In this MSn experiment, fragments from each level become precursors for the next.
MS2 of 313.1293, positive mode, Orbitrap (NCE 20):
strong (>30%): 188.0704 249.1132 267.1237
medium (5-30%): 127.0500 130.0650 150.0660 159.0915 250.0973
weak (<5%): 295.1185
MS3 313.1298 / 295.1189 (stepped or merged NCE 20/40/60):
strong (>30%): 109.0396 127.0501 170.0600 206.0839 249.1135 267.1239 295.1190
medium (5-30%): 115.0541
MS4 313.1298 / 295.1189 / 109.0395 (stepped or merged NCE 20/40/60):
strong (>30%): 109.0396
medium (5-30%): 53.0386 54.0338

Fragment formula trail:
C16H17N4O3+, minus H2O gives C16H15N4O2+, minus C11H10N2O gives C5H5N2O+
1. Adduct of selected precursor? [M+H]+
2. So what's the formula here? C16H16N4O3
3. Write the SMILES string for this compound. Cc1cc(C(=O)NC(Cc2c[nH]c3ccccc23)C(=O)O)n[nH]1
